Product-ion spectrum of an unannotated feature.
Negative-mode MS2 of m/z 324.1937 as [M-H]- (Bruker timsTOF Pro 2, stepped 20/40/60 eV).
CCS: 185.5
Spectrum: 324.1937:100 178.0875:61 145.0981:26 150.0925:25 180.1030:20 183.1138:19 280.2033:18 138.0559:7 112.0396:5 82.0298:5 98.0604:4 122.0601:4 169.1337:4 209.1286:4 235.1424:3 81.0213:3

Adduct [M-H]- -> M = 324.1937 + 1.0073 = 325.2010 Da
A 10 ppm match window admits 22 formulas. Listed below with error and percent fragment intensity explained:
C9H27N9O2S +0.4 ppm, 80%
C16H27N3O4 +2.5 ppm, 100%
C14H24FN7O -5.1 ppm, 91%
C9H24FN9O3 +7.3 ppm, 82%
No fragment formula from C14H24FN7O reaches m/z 280.2033, yet C16H27N3O4 explains it as C15H26N3O2-.
The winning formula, C16H27N3O4, shows a +2.5 ppm deviation and RDBE 5.
Fragments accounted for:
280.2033 C15H26N3O2-, loss of carbon dioxide (CO2)
183.1138 C9H15N2O2-, loss of C7H11NO2
180.1030 C10H14NO2-, loss of C6H12N2O2
178.0875 C10H12NO2-, loss of C6H14N2O2
150.0925 C9H12NO-, loss of C7H14N2O3
145.0981 C6H13N2O2-, loss of C10H13NO2
138.0559 C7H8NO2-, loss of C9H18N2O2
112.0396 C5H6NO2-, loss of C11H20N2O2
82.0298 C4H4NO-, loss of C12H22N2O3
Each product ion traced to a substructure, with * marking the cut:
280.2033 *CN(CCN(C)C)C(=O)C1CC(=O)N(C2CCCC2)C1
180.1030 *C(=O)C1CC(=O)N(C2CCCC2)C1
178.0875 *C(=O)C1CC(=O)N(C2CCCC2)C1
150.0925 *C1CC(=O)N(C2CCCC2)C1
The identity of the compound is CN(C)CCN(CC(=O)O)C(=O)C1CC(=O)N(C2CCCC2)C1, formula C16H27N3O4.
